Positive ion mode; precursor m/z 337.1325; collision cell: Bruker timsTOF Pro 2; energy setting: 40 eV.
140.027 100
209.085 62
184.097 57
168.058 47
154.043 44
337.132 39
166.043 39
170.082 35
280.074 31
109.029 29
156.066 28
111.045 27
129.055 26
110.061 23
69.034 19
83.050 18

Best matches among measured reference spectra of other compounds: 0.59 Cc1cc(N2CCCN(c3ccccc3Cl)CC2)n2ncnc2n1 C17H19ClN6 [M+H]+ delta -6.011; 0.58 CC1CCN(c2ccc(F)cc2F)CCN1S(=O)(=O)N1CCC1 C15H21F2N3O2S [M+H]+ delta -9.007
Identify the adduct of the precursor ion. [M+H]+
Calc. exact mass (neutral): 336.1241
Which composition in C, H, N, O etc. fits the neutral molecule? C17H21ClN2O3
Contained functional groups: lactone, amide, aniline nitrogen, benzene ring, aryl chloride
Which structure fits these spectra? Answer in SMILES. O=C1CC(CC(=O)N2CCCN(c3ccccc3Cl)CC2)CO1
